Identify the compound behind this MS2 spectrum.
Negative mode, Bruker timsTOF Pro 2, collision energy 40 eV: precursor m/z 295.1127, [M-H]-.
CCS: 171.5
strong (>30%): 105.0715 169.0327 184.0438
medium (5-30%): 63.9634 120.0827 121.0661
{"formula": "C14H20N2O3S", "smiles": "O=S(=O)(NC1CCCC1C(N)=O)c1ccc(CC)cc1"}
